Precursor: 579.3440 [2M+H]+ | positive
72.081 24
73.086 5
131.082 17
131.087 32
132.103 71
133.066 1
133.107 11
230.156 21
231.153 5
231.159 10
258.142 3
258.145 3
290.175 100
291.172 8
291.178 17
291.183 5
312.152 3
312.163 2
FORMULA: C17H23NO3
FRAGMENTS: 230.156 C15H20NO+, 132.103 C6H14NO2+, 131.087 C10H11+, 72.081 C4H10N+
RDBE: 7
GROUPS: ester; amide; methoxy; benzene ring
SMILES: COC(=O)C(NC(=O)Cc1ccc2c(c1)CCC2)C(C)C
INSTRUMENT: Bruker timsTOF Pro 2
COLLISION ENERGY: stepped 20/40/60 eV
CCS: 252.8
